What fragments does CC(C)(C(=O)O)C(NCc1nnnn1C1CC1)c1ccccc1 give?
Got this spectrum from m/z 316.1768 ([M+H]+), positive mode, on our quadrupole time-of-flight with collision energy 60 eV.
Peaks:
m/z, Intensität, Zuordnung
65.0393, 2, 
77.0388, 2, C6H5+
79.0548, 8, C6H7+
91.0547, 100, C7H7+
121.0653, 4, 
131.0863, 3, C10H11+
